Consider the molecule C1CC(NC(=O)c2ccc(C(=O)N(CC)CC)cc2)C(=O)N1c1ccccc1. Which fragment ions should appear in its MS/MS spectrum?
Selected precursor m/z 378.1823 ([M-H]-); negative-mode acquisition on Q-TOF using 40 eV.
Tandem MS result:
large (above 30% of base peak):
176.108 [C11H14NO-]	245.129 [C14H17N2O2-]
medium (5-30%):
145.076 [C9H9N2-]	148.075 [C9H10NO-]	201.066 [C11H9N2O2-]	218.119 [C13H16NO2-]	273.123 [C15H17N2O3-]	378.182 [C22H24N3O3-]
small (below 5%):
92.050 [C6H6N-]	201.102 [C12H13N2O-]
